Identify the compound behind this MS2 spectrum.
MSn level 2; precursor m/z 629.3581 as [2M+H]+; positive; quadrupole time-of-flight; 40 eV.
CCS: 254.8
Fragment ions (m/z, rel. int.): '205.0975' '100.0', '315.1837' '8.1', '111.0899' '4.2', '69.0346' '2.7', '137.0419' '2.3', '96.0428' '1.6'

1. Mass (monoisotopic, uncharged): 314.1743
2. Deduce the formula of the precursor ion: C34H45N8O4+
3. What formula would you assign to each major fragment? 205.0975 C11H13N2O2+, 111.0899 C6H11N2+
4. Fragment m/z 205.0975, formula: C11H13N2O2+
5. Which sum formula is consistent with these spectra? C17H22N4O2
6. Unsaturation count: 9
7. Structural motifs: amide, pyrrolidine, pyrazole
8. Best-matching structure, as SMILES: C1CC(c2c(C)nn(C)c2C)N(C(=O)c2cc(C3CC3)on2)C1
